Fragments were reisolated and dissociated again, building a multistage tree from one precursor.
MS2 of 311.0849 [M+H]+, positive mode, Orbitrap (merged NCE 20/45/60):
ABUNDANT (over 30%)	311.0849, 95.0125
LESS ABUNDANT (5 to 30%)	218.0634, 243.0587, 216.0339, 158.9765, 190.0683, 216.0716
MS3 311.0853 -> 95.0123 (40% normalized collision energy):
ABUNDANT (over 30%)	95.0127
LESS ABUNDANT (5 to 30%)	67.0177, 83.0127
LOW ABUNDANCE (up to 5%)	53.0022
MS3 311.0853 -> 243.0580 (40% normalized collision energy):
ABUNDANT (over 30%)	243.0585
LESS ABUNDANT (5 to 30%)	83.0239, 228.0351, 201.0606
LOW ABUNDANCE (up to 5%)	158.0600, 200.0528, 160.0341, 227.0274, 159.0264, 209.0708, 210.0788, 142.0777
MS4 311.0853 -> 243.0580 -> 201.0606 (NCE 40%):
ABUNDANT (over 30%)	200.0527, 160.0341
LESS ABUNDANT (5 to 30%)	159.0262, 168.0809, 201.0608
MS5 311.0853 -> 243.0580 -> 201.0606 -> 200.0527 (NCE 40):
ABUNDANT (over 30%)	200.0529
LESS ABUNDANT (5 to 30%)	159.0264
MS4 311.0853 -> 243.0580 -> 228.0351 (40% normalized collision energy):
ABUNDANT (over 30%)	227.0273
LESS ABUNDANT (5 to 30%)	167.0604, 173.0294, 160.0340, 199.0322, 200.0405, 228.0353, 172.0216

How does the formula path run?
C17H15N2O2S+ -(C12H12N2S)-> C5H3O2+
C17H15N2O2S+ -(C4H4O)-> C13H11N2OS+ -(CNO)-> C12H11NS+ -(H)-> C12H10NS+
C17H15N2O2S+ -(C4H4O)-> C13H11N2OS+ -(CH3)-> C12H8N2OS+
{"formula": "C17H14N2O2S", "smiles": "Cn1c2c(sc1=NC(=O)c1ccco1)CCc1ccccc1-2"}
